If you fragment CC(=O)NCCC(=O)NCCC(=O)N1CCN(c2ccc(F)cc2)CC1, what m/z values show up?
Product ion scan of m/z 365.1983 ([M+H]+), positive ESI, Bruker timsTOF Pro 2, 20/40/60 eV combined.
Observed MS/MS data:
mz,intensity,formula
114.0557,38,C5H8NO2+
126.0557,58,
138.0721,31,C8H9FN+
181.1142,95,C10H14FN2+
185.0928,100,C8H13N2O3+
235.1244,52,C13H16FN2O+
252.1509,66,C13H19FN3O+
365.1986,51,C18H26FN4O3+
CCS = 191.7
